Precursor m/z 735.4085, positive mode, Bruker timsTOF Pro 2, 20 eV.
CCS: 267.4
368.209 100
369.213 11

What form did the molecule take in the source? [2M+H]+
Q: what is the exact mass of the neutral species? 367.2008
Molecular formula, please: C20H25N5O2
